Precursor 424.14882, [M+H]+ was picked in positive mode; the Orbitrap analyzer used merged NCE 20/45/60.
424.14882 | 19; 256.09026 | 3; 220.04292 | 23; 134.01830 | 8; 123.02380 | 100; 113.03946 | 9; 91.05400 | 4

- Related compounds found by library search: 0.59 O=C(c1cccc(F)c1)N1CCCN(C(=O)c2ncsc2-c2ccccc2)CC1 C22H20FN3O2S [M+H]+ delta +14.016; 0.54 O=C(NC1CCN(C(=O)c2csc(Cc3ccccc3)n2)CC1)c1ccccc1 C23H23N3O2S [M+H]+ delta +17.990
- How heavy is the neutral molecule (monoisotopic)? 423.1417
- Formulas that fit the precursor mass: C23H22FN3O2S (-0.3 ppm), C16H32Cl2FNO4S (+0.5 ppm), C18H17F4N7O (-3.6 ppm); 95 CHNOPSFCl formulas within 5 ppm
- So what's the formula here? C23H22FN3O2S
- What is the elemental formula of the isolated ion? C23H23FN3O2S+
- Characteristic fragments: 91.05400 = benzyl/tropylium
- What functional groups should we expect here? amide, benzene ring, thiazole, aryl fluoride
- Assigned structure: O=C(c1ccc(F)cc1)N1CCCN(C(=O)c2csc(Cc3ccccc3)n2)CC1
